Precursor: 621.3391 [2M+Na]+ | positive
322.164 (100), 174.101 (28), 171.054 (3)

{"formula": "C16H21N5O", "rdbe": "9", "name": "3-(1-methyl-1H-imidazol-2-yl)-N-[1-(pyridin-2-yl)ethyl]pyrrolidine-1-carboxamide", "smiles": "CC(NC(=O)N1CCC(c2nccn2C)C1)c1ccccn1", "instrument": "Bruker timsTOF Pro 2", "collision_energy": "40 eV", "ccs": "244.8"}
